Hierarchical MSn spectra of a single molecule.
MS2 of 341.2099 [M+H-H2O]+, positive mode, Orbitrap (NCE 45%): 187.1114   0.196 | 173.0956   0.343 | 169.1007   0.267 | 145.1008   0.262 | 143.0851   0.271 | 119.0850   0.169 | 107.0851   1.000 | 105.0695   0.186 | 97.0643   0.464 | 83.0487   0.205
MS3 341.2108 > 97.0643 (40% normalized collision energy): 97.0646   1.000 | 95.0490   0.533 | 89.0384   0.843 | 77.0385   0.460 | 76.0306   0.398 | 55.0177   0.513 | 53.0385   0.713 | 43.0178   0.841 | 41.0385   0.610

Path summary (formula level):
C22H29O3+ -(C16H20O2)-> C6H9O+
{"formula": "C22H30O4", "class": "Lipids and lipid-like molecules > Steroids and steroid derivatives > Androstane steroids", "smiles": "CC12CCC(=O)C=C1C=CC1C2CCC2(C)C1CCC2(O)CCC(=O)O", "name": "Canrenoic acid"}
